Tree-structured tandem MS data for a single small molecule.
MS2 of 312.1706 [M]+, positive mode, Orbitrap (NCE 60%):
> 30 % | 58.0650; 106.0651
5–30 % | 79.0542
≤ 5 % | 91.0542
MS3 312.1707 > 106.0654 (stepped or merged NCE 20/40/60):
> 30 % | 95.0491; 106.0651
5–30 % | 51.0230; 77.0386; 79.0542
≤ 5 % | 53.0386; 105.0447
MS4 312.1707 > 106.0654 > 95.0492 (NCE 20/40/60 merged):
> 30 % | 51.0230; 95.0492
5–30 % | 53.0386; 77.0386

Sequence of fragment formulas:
C18H22N3O2+ -(C11H14N2O2)-> C7H8N+
Formula	C18H22N3O2+
Name	Carcainium
Smiles	C[N+](C)(CC(=O)Nc1ccccc1)CC(=O)Nc1ccccc1
